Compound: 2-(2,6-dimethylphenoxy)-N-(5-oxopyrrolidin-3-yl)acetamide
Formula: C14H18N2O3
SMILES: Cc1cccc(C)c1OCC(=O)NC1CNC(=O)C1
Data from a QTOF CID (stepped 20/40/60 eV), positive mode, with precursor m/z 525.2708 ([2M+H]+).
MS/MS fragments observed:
**30-100%** 263.1397 84.0447
**5-30%** 135.0810 180.1025
**0-5%** 105.0706
CCS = 234.5
